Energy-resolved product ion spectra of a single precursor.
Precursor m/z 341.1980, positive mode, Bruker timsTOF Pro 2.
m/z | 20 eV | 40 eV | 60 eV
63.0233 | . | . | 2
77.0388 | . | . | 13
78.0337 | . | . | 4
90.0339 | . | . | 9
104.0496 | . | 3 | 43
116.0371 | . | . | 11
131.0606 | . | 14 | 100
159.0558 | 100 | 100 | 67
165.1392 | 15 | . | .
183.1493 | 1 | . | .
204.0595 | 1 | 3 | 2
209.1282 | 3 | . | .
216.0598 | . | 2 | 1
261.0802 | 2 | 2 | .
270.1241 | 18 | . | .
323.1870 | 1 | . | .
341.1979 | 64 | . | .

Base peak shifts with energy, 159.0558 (C9H7N2O+) first, then 131.0606 (C8H7N2+) at the top of the ramp.
adduct: [M+H]+
fragments: 270.1241 C15H16N3O2+; 165.1392 C10H17N2+; 159.0558 C9H7N2O+; 131.0606 C8H7N2+; 116.0371 C7H4N2+; 104.0496 C7H6N+; 77.0388 C6H5+
formula: C19H24N4O2
name: N-(cyclopropylmethyl)-1-(3-methyl-1H-indazole-5-carbonyl)piperidine-3-carboxamide
smiles: Cc1n[nH]c2ccc(C(=O)N3CCCC(C(=O)NCC4CC4)C3)cc12
